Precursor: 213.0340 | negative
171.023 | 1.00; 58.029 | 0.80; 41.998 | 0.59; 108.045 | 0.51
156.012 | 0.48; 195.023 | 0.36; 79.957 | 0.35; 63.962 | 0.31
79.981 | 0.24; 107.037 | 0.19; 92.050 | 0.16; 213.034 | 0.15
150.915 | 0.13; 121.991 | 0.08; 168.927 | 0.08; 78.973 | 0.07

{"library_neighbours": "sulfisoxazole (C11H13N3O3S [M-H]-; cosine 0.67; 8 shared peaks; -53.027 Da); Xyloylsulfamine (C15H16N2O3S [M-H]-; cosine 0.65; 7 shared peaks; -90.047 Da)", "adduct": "[M-H]-", "formula": "C8H10N2O3S", "fragments": "171.023 C6H7N2O2S-; 58.029 C2H4NO-; 41.998 CNO-", "neutral_losses": "C2H2O (ketene) to 171.023", "class": "Benzenoids > Benzene and substituted derivatives > Benzenesulfonamides", "smiles": "N(C(C)=O)S(=O)(=O)c1ccc(N)cc1", "name": "sulfacetamide", "instrument": "Orbitrap ID-X", "collision_energy": "NCE 45"}
